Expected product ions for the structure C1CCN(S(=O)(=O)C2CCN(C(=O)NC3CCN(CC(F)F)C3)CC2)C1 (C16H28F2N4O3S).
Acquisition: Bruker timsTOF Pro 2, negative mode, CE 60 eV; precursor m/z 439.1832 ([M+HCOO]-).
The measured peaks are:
Large [above 30% of base peak]: 134.0272 [C4H8NO2S-]
Medium [5-30%]: 63.9644 [O2S-], 64.9700 [HO2S-], 146.0284 [C5H8NO2S-], 148.0410, 148.0495, 217.1020
